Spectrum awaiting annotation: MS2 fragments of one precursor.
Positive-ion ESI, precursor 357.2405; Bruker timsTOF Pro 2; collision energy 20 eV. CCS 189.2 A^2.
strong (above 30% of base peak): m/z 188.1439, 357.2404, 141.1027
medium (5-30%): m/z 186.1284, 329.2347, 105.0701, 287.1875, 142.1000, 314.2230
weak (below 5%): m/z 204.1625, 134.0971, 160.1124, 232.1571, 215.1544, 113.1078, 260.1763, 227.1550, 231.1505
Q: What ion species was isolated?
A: [M+H]+
Q: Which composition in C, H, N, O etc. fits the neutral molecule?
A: C19H28N6O
Q: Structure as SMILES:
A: CC(C)c1nnnn1CC(=O)NC1CCN(CCc2ccccc2)CC1
